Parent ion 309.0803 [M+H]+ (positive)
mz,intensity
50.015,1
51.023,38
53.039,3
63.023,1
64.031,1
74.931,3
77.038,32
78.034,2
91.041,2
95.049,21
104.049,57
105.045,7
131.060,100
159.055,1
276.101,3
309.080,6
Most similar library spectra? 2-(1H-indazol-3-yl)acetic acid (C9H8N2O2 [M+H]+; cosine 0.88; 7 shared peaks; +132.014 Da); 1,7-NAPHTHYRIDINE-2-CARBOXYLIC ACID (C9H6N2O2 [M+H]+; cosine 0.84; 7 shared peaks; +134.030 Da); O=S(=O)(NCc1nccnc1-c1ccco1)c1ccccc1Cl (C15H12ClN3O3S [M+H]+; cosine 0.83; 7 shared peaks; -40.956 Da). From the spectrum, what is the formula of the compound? C16H12N4OS. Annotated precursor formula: C16H13N4OS+. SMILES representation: c1ccc2nc(CSc3nc(=O)c4ccccc4[nH]3)[nH]c2c1. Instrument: Orbitrap ID-X, MSn scans merged into one pseudo-MS2. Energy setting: stepped or merged NCE 20/30/40/60.
